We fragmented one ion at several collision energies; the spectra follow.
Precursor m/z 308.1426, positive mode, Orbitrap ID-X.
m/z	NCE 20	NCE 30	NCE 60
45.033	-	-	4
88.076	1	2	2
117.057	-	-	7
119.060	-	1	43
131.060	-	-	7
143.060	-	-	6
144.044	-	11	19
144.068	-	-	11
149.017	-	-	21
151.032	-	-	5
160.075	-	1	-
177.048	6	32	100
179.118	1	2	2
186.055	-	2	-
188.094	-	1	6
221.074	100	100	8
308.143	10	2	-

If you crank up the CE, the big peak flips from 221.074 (C11H13N2OS+) to 177.048 (C9H9N2S+).
Adduct	[M+H]+
Fragments	221.074 C11H13N2OS+, 177.048 C9H9N2S+, 149.017 C7H5N2S+, 144.068 C9H8N2+, 144.044 C9H6NO+, 119.060 C7H7N2+
Formula	C15H21N3O2S
Smiles	C(=S)(NC(=O)CCC)Nc1ccccc1N1CCOCC1
